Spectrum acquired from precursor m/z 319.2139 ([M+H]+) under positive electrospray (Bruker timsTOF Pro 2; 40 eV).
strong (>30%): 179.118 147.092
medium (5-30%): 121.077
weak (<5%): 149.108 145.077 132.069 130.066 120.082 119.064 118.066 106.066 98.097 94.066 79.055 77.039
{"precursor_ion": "C17H27N4O2+", "fragments": "179.118 C10H15N2O+, 147.092 C9H11N2+, 121.077 C7H9N2+, 120.082 C8H10N+", "formula": "C17H26N4O2", "smiles": "COCCn1cc2c(n1)C(NC(=O)N1CCC=C(C)C1)CCC2", "name": "N-[2-(2-methoxyethyl)-4,5,6,7-tetrahydro-2H-indazol-7-yl]-5-methyl-1,2,3,6-tetrahydropyridine-1-carboxamide"}
